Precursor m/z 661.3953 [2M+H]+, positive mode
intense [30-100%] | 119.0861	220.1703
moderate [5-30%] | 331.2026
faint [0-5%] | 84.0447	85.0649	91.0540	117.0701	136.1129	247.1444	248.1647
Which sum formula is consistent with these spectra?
C19H26N2O3
Precursor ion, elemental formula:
C38H53N4O6+
Q: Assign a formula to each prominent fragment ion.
331.2026 C19H27N2O3+, 248.1647 C15H22NO2+, 220.1703 C14H22NO+, 119.0861 C9H11+, 84.0447 C4H6NO+
RDBE:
8
Can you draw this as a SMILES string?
Cc1ccc(CCN(CC2CCCO2)C(=O)C2CCC(=O)N2)cc1
Instrument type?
Bruker timsTOF Pro 2
Which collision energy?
60 eV
Collision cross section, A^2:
253.4
